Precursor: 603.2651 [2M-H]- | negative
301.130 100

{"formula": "C15H18N4O3", "fragments": "301.130 C15H17N4O3-", "instrument": "Bruker timsTOF Pro 2", "collision_energy": "20 eV", "ccs": "238.3"}
